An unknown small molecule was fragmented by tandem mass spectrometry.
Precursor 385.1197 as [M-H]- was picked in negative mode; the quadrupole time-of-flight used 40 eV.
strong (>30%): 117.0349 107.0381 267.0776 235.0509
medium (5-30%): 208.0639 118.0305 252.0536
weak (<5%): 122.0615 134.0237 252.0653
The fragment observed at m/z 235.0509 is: C14H7N2O2-
Formula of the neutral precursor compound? C23H18N2O4
Report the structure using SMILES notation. COc1ccccc1NC(=O)c1ccccc1NC(=O)c1cc2ccccc2o1
